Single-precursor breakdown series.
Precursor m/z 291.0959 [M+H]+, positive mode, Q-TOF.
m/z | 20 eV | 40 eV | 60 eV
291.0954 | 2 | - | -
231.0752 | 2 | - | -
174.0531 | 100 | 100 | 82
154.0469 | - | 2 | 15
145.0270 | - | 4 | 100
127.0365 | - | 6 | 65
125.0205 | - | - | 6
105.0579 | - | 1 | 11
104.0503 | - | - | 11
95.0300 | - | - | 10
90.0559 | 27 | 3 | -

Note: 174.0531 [C8H7F3N+] is the top peak at low CE, replaced by 145.0270 [C7H4F3+] once the energy is high.
formula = C12H13F3N2O3
smiles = COC(=O)CNC(=O)CNc1cccc(C(F)(F)F)c1
name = methyl 2-(2-{[3-(trifluoromethyl)phenyl]amino}acetamido)acetate
